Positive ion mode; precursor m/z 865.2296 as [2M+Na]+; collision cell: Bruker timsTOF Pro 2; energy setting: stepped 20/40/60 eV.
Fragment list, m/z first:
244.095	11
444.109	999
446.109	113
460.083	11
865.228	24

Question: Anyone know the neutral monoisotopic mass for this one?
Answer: 421.1195
Question: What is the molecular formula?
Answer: C20H23NO7S
Question: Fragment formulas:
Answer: 444.109 C20H23NNaO7S+
Question: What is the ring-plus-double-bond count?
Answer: 10
Question: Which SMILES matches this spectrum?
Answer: COc1ccc(OC)c(CNC(=O)CCS(=O)(=O)c2ccc3c(c2)OCCO3)c1
